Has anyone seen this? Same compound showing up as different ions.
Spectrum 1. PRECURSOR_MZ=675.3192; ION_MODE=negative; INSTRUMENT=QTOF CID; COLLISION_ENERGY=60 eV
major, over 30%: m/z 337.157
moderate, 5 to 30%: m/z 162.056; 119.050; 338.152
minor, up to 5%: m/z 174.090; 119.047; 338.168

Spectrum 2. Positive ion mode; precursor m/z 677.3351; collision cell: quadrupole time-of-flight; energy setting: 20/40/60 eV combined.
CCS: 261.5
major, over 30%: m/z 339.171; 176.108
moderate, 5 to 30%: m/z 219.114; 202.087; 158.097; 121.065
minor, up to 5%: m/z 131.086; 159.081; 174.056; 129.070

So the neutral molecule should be 338.1632 from 675.3192 as [2M-H]-; 338.1639 from 677.3351 as [2M+H]+.
- Which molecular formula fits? C20H22N2O3
- Product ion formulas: from the [2M+H]+ precursor, 339.171 C20H23N2O3+; 219.114 C12H15N2O2+; 202.087 C12H12NO2+; 176.108 C11H14NO+; 158.097 C11H12N+
- 2D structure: CC(NC(=O)N1CCC2(C1)OCc1ccccc12)c1cccc(O)c1
